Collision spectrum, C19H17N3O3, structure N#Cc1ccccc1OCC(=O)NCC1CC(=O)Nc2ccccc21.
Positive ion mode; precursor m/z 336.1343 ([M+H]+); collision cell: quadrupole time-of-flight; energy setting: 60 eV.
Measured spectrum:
30-100%: m/z 132.081 [C9H10N+], 118.065 [C8H8N+], 117.057 [C8H7N+], 115.055 [C9H7+]
5-30%: m/z 160.076 [C10H10NO+], 159.068 [C10H9NO+], 146.060 [C9H8NO+], 142.066 [C10H8N+], 140.050 [C10H6N+], 132.045 [C8H6NO+], 130.065 [C9H8N+], 128.050 [C9H6N+], 105.070 [C8H9+], 104.050 [C7H6N+], 102.034 [C7H4N+], 91.055 [C7H7+], 77.039 [C6H5+]
0-5%: m/z 143.049 [C10H7O+], 130.040, 89.039 [C7H5+]
CCS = 174.0
